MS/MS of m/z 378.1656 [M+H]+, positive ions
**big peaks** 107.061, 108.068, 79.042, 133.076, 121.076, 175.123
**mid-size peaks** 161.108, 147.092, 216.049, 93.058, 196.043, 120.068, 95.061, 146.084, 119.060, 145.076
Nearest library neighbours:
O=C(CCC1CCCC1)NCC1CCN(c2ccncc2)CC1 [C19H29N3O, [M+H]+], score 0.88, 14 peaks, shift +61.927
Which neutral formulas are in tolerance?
C17H18F3N7 (+2.0 ppm), C14H19N9O4 (+6.2 ppm), C12H25F2N3O8 (-7.0 ppm); 94 CHNOPSFCl formulas within 10 ppm
Determine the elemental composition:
C17H18F3N7
Parent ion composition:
C17H19F3N7+
Annotation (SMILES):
FC(F)(F)c1nc(NCC2CCN(c3ccncc3)CC2)c2nc[nH]c2n1
Instrument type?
Bruker timsTOF Pro 2
Collision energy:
60 eV
Collision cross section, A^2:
185.9
